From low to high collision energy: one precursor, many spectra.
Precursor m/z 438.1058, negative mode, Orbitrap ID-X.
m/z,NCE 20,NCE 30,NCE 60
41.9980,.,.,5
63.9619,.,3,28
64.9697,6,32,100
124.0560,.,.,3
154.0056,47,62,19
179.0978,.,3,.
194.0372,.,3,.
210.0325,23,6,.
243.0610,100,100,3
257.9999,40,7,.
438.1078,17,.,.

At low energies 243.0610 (C10H12FN2O2S-) dominates the spectrum; 64.9697 (HO2S-) does so at high energies.
{"adduct": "[M-H]-", "fragments": "257.9999 C10H9ClNO3S-, 243.0610 C10H12FN2O2S-, 64.9697 HO2S-, 63.9619 O2S-", "formula": "C20H23ClFN3O3S", "smiles": "O=C(NCCCS(=O)(=O)N1CCN(c2ccc(F)cc2)CC1)c1ccc(Cl)cc1"}
